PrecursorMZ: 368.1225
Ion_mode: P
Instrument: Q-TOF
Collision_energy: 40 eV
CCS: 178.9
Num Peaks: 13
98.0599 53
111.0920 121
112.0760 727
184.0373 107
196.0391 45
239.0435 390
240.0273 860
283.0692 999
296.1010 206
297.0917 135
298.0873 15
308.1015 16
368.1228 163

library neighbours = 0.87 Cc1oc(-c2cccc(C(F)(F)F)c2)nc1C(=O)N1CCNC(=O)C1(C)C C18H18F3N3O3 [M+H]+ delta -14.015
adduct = [M+H]+
neutral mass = 367.1144
candidate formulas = C8H18F4N7O3P (+2.0 ppm), C17H16F3N3O3 (+2.3 ppm), C23H17N3S (+2.5 ppm); 104 CHNOPSFCl formulas within 10 ppm
formula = C17H16F3N3O3
smiles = CN1CCN(C(=O)c2cc3ccc(C(F)(F)F)cc3[nH]c2=O)CCC1=O
